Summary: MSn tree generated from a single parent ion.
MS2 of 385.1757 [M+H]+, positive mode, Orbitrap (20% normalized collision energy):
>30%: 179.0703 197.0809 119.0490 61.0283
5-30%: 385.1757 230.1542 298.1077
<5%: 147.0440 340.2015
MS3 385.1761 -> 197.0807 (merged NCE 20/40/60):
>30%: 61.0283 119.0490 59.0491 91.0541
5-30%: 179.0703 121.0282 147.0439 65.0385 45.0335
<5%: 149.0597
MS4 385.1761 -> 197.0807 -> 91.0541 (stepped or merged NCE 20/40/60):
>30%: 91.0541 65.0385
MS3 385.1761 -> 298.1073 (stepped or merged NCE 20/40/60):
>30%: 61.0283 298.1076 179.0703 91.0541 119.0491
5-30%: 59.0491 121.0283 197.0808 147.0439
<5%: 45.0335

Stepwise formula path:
C21H25N2O5+ -(C4H9NO)-> C17H16NO4+
{"formula": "C21H24N2O5", "smiles": "COCCOc1ccccc1C(=O)Nc1ccc(C(=O)N2CCOCC2)cc1"}
